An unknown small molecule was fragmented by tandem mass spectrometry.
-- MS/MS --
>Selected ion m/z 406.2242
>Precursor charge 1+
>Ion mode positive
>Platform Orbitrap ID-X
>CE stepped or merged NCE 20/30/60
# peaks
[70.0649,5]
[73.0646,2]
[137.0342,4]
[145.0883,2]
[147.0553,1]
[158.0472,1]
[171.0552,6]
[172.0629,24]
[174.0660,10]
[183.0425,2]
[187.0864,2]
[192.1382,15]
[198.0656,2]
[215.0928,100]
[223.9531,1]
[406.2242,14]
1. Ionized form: [M+H]+
2. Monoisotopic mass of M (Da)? 405.2165
3. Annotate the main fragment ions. 215.0928 C11H11N4O+, 192.1382 C12H18NO+, 174.0660 C9H8N3O+, 171.0552 C10H7N2O+, 70.0649 C4H8N+
4. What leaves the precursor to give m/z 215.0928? C12H17NO
5. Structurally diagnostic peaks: 70.0649 = pyrrolinium (proline/pyrrolidine immonium)
6. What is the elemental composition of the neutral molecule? C23H27N5O2
7. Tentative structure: COc1cccc(CC2CCCN2C(=O)Nc2ccc(-n3nc(C)cc3C)nc2)c1
